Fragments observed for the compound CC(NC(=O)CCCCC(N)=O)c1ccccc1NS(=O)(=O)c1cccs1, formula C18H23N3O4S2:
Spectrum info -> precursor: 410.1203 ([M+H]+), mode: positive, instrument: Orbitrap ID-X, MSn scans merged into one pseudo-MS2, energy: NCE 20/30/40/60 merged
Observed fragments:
strong (>30%): 202.068
medium (5-30%): 100.075 [C5H10NO+] 119.073 [C8H9N+] 128.070 [C6H10NO2+] 145.097 [C6H13N2O2+] 154.065 [C11H8N+] 167.073 168.081 [C12H10N+] 169.088 186.037 187.045
weak (<5%): 155.073
